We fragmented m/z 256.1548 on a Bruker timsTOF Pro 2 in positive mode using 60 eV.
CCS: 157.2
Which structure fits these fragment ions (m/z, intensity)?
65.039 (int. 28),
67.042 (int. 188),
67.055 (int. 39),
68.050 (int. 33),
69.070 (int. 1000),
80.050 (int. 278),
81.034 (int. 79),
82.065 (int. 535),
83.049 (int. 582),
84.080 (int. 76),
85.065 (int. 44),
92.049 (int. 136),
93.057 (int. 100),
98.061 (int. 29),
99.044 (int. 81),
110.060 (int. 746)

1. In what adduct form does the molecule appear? [M+H]+
2. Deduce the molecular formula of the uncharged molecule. C13H21NO4
3. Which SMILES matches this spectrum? COCC1(C(=O)O)CCN(C(=O)C2CCCC2)C1
